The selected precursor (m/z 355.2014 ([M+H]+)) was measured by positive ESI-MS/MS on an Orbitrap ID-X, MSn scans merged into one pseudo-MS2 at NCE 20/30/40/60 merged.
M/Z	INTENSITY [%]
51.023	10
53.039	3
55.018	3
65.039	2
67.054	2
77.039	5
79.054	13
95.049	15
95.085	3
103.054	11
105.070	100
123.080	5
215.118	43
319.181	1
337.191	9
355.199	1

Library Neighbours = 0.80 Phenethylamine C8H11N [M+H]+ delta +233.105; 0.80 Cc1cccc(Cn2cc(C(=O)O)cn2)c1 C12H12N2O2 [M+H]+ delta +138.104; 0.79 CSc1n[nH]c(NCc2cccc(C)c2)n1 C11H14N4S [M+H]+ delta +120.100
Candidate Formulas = C21H26N2O3 (-0.6 ppm), C18H30ClF3O (+1.1 ppm), C13H30N4O5S (+1.2 ppm), C16H35ClN2S2 (+3.1 ppm), C21H29ClF2 (+4.3 ppm); 19 CHNOPSFCl formulas within 5 ppm
Formula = C21H26N2O3
Fragments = 215.118 C13H15N2O+; 105.070 C8H9+; 103.054 C8H7+; 95.049 C6H7O+; 79.054 C6H7+
Rdbe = 10
Smiles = Cc1ccc(Cn2cccc(NC(=O)CC3(O)CCCCC3)c2=O)cc1
